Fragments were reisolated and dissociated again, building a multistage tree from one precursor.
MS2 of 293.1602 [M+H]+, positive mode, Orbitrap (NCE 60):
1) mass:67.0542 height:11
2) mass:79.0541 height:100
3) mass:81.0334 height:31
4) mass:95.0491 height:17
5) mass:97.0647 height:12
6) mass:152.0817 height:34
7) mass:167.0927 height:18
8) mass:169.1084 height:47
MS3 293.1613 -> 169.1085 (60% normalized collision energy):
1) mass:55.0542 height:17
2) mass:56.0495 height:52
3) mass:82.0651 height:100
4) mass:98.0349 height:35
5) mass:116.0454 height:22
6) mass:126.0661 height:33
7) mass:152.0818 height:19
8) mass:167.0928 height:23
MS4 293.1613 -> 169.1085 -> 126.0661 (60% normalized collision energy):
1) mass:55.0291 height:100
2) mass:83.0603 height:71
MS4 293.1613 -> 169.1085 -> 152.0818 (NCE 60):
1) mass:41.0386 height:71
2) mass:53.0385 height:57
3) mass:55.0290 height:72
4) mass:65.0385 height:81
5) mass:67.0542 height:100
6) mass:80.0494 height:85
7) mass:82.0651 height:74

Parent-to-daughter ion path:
C14H21N4O3+ -(C7H8O2)-> C7H13N4O+ -(C2H5N)-> C5H8N3O+
C14H21N4O3+ -(C7H8O2)-> C7H13N4O+ -(H3N)-> C7H10N3O+
{"formula": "C14H20N4O3", "smiles": "O=C(C1CC2CCC1O2)N1CCC(c2n[nH]c(=O)[nH]2)CC1"}
